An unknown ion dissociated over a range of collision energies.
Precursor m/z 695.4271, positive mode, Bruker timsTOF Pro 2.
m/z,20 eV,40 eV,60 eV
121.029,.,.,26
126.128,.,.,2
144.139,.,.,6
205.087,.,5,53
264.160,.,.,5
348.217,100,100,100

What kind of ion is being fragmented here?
[2M+H]+
Provide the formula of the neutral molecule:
C20H29NO4
Enter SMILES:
CC(C)C1(CO)CCN(C(=O)c2ccc(OC3CCOCC3)cc2)C1
